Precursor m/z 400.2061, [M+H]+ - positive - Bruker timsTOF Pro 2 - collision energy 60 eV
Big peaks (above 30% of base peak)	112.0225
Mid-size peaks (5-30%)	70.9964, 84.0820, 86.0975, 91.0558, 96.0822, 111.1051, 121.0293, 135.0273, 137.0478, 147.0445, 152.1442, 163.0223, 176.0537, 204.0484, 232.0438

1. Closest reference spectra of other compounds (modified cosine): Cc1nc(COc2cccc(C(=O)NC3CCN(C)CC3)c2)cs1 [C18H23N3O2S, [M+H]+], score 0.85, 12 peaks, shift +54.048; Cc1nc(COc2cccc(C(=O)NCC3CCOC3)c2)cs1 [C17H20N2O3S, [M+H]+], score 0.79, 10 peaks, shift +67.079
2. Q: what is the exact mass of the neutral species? 399.1980
3. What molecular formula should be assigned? C22H29N3O2S
4. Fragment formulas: 232.0438 C12H10NO2S+, 176.0537 C10H10NS+, 152.1442 C10H18N+, 112.0225 C5H6NS+, 86.0975 C5H12N+
5. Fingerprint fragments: 84.0820 = tetrahydropyridinium (piperidine type)
6. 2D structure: Cc1nc(COc2cccc(C(=O)NC3CCC(N4CCCCC4)C3)c2)cs1
